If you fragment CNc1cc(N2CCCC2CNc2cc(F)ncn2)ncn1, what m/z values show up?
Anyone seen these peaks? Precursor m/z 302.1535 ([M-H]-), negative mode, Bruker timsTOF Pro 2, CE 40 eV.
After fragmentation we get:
>30% | 112.032
5-30% | 123.067
<5% | 135.068 / 302.155
CCS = 170.3
